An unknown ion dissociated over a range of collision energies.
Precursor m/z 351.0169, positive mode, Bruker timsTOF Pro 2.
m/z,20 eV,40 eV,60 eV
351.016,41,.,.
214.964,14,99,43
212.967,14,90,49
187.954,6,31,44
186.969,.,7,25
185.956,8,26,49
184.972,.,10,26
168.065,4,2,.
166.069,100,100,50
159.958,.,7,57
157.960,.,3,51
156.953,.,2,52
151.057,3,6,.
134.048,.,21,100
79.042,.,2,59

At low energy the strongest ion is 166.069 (C9H12NS+), but at high energy 134.048 (C7H6N2O+) outgrows it.
adduct	[M+H]+
fragments	212.967 C7H6BrN2O+; 185.956 C6H5BrNO+; 184.972 C6H6BrN2+; 166.069 C9H12NS+; 157.960 C5H5BrN+; 156.953 C5H4BrN+; 134.048 C7H6N2O+; 79.042 C5H5N+
formula	C15H15BrN2OS
smiles	C(=O)(c1cncc(Br)c1)N1CCc2sccc2C1CC
